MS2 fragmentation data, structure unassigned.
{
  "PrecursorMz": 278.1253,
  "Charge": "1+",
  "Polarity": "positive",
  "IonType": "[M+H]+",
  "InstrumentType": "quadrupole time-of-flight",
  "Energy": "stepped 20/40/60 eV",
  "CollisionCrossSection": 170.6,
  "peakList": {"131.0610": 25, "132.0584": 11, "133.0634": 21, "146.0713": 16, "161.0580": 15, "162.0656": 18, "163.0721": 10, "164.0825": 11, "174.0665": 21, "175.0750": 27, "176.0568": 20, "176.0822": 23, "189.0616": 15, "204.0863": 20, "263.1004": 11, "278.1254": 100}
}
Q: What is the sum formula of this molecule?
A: C12H15N5O3
Q: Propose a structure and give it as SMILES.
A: CCOCC(=O)Nc1ccc(OC)c(-n2cnnn2)c1
